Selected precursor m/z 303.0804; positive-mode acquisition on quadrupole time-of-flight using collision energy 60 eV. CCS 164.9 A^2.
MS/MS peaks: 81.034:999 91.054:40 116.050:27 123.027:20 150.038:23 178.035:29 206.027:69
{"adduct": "[M+H]+", "neutral_mass": "302.0725", "formula": "C15H14N2O3S", "rdbe": "10", "groups": "furan; thiophene; pyrimidine", "smiles": "O=c1[nH]c2sc3c(c2c(=O)n1Cc1ccco1)CCCC3", "name": "4-[(furan-2-yl)methyl]-8-thia-4,6-diazatricyclo[7.4.0.0,2,7]trideca-1(9),2(7)-diene-3,5-dione"}
